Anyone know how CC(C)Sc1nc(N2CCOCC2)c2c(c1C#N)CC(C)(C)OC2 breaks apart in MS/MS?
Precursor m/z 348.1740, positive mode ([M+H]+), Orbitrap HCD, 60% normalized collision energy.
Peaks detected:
HIGH (30-100%)	248.0851	204.0589	163.0322
MID (5-30%)	231.0587	233.0616	148.0755	304.1079	192.0587	189.1021	161.0169
LOW (0-5%)	189.0354	202.0430
